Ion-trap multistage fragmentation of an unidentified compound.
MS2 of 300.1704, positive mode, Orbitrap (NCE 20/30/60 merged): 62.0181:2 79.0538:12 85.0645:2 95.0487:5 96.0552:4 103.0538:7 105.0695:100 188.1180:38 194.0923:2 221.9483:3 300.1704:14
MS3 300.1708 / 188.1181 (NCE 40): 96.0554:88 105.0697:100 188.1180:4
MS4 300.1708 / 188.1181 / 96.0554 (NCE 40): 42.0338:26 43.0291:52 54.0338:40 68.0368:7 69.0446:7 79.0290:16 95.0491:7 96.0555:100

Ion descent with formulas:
C17H22N3O2+, minus C6H8O2 gives C11H14N3+, minus C7H8 gives C4H6N3+
{"adduct": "[M+H]+", "formula": "C17H21N3O2", "smiles": "Cc1cccc(Cn2nccc2NC(=O)C2CCOCC2)c1"}
